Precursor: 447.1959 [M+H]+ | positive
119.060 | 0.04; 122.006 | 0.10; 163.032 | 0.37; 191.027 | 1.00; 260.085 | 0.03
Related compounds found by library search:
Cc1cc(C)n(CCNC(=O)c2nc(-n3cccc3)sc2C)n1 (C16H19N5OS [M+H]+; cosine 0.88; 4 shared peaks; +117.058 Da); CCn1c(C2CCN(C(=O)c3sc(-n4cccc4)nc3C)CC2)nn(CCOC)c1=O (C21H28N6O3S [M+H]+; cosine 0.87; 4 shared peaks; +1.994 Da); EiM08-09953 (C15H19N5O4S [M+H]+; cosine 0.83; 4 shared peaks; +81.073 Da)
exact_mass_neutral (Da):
446.1889
Which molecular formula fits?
C24H26N6OS
Calculated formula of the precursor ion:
C24H27N6OS+
Please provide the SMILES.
Cc1nc(-n2cccc2)sc1C(=O)N1CCN(CCn2ccnc2-c2ccccc2)CC1
Instrument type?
Orbitrap ID-X
Collision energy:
NCE 60%
